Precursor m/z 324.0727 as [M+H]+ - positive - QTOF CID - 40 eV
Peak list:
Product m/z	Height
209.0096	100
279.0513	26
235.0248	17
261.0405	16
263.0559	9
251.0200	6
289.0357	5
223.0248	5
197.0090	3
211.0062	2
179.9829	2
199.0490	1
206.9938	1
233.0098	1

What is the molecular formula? C12H13ClF3N3O2. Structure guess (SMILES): NC(=O)C1(O)CCCN(c2ncc(C(F)(F)F)cc2Cl)C1.
